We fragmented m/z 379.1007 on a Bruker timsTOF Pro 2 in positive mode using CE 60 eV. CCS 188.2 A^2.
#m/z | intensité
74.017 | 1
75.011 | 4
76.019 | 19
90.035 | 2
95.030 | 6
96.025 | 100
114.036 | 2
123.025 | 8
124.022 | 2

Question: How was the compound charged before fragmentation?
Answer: [M+H]+
Question: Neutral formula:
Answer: C20H12F2N4O2
Question: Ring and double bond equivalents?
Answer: 16
Question: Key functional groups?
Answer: amide; benzene ring; pyridine; aryl fluoride
Question: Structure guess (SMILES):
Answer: O=C(Nc1cccc(-c2noc(-c3ncccc3F)n2)c1)c1ccccc1F
